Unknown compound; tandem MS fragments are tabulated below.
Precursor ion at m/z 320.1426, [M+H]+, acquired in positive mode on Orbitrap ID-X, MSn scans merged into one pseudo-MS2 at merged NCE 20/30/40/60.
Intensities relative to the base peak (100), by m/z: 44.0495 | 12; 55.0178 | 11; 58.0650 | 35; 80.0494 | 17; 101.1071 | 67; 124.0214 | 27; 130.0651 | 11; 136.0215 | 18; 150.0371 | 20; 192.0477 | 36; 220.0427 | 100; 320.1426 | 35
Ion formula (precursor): C16H22N3O2S+
State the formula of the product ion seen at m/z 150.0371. C8H8NS+
Molecular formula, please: C16H21N3O2S
What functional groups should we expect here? amide, lactam, tertiary amine, thioether, benzene ring, piperazine
Structure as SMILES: CN1CCN(C(=O)CC2CSc3ccccc3NC2=O)CC1
State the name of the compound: 3-[2-(4-methyl-1-piperazinyl)-2-oxoethyl]-2,3-dihydro-1,5-benzothiazepin-4(5H)-one
